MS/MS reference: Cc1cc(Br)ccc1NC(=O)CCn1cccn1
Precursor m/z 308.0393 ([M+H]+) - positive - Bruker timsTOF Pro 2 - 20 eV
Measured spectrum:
ProductMz|Relative intensity (%)
69.0448|10.0
123.0556|100.0
160.0757|3.4
161.0841|4.2
221.9913|3.7
240.0026|89.6
308.0400|10.8
CCS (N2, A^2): 163.8
